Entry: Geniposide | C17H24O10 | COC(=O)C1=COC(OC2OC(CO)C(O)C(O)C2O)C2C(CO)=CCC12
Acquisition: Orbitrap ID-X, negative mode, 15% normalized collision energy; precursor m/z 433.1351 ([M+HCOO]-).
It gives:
44.9980; 279 [CHO2-] / 101.0245; 42 [C4H5O3-] / 123.0451; 254 [C7H7O2-] / 225.0762; 999 [C11H13O5-] / 387.1277; 71 [C17H23O10-] / 433.1331; 104
